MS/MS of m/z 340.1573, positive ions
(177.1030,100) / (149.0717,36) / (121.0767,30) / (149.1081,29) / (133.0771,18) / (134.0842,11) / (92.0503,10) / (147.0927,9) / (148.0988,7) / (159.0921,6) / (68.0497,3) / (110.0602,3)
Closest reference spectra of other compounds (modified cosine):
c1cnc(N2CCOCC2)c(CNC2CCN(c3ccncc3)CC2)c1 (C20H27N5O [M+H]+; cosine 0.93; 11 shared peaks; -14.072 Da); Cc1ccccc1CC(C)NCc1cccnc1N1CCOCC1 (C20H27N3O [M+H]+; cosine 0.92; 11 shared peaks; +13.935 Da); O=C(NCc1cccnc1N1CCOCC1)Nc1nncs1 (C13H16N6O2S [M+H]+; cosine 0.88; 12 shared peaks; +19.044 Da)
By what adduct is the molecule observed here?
[M+H]+
Give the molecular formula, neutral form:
C18H18FN5O
Calculated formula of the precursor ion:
C18H19FN5O+
Formula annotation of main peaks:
177.1030 C10H13N2O+; 159.0921 C10H11N2+; 149.0717 C8H9N2O+
Candidate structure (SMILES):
Fc1cccc2c(NCc3cccnc3N3CCOCC3)ncnc12
MS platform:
Bruker timsTOF Pro 2
Energy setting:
40 eV
Collision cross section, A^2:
176.2
